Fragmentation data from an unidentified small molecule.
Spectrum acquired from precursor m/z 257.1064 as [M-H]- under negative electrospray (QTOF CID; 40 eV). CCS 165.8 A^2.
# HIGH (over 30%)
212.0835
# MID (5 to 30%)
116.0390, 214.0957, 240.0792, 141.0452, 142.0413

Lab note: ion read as [M-H]-, so M = 257.1064 + 1.0073 = 258.1137 Da.
How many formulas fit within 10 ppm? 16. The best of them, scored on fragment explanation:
C12H19ClN2O2 +0.7 ppm, 63%
C7H16F2N4O4 -1.1 ppm, 85%
C11H19N2O3P +1.3 ppm, 79%
C10H15FN4O3 +3.3 ppm, 79%
C13H14N4O2 +7.8 ppm, 91%
The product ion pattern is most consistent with C13H14N4O2 (mass error +7.8 ppm, RDBE 9).
What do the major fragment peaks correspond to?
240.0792 C13H10N3O2-, loss of ammonia (H3N)
212.0835 C12H10N3O-, loss of formamide (or NH3 + CO) (CH3NO)
142.0413 C8H4N3-, loss of C5H9NO2
116.0390 C7H4N2-, loss of C6H9N2O2
This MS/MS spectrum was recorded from NC(=O)C1CCCN1C(=O)c1ccc2[nH]cnc2c1, which has the formula C13H14N4O2.
Configuration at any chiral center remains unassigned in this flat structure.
